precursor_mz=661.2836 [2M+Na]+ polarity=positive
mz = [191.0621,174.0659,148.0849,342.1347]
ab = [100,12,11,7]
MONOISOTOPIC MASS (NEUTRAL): 319.1467. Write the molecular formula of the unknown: C15H21N5OS. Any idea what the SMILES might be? CC(C)n1ccc(NC(=O)Nc2nc3c(s2)CCC3(C)C)n1. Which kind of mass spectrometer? Bruker timsTOF Pro 2. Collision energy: 60 eV. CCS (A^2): 266.6.
